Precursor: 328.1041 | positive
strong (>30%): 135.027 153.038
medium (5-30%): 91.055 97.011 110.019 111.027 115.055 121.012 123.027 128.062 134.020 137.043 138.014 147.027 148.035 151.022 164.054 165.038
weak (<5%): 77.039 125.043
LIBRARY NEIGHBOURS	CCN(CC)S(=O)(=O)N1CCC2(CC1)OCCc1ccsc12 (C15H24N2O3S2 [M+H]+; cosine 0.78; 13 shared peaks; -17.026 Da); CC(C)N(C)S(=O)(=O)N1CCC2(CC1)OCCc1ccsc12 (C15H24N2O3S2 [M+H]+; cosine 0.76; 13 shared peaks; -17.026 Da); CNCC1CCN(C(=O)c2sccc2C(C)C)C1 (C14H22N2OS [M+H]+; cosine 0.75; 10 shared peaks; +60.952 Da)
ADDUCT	[M+H]+
FORMULA	C15H21NO3S2
RDBE	6
SMILES	CC1(S(=O)(=O)N2CCC3(CC2)OCCc2ccsc23)CC1
NAME	1-[(1-methylcyclopropyl)sulfonyl]-4',5'-dihydrospiro[piperidine-4,7'-thieno[2,3-c]pyran]
INSTRUMENT	Bruker timsTOF Pro 2
COLLISION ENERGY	60 eV
CCS	172.9
